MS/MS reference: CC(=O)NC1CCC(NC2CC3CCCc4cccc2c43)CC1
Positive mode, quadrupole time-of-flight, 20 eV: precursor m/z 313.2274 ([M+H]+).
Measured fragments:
157.102 ... 100 C12H13+
157.134 ... 67 C8H17N2O+
313.228 ... 18 C20H29N2O+
140.107 ... 6 C8H14NO+
